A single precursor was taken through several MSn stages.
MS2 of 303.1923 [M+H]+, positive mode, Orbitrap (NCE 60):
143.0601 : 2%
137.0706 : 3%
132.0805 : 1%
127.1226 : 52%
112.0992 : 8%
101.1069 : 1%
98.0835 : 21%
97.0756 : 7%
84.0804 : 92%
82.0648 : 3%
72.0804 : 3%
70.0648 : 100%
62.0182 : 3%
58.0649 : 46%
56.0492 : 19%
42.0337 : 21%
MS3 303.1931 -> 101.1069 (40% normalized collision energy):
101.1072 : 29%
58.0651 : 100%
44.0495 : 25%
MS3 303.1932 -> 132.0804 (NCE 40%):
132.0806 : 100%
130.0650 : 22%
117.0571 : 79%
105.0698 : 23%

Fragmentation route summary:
C15H23N6O+ -(C10H10N4O)-> C5H13N2+
Neutral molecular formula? C15H22N6O
What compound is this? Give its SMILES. COc1cccc(-c2cn(CCN3CCN(C)CC3)nn2)n1
